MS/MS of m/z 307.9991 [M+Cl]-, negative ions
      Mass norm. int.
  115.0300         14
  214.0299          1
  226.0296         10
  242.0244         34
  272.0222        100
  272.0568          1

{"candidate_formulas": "C8H9Cl2N7 (+0.2 ppm), C13H8ClN3O2 (-3.0 ppm), C6H13ClFN5S2 (+4.4 ppm), C10H8FNO7 (+4.5 ppm); 17 CHNOPSFCl formulas within 5 ppm", "formula": "C13H8ClN3O2", "fragments": "272.0222 C13H7ClN3O2-; 242.0244 C13H7ClN2O-; 226.0296 C13H7ClN2-; 115.0300 C7H3N2-", "neutral_losses": "ClH (hydrogen chloride) to 272.0222", "rdbe": "11", "smiles": "O=[N+]([O-])c1ccc2nc(-c3ccc(Cl)cc3)[nH]c2c1", "instrument": "Orbitrap ID-X, MSn scans merged into one pseudo-MS2", "collision_energy": "stepped or merged NCE 15/20/40/60"}
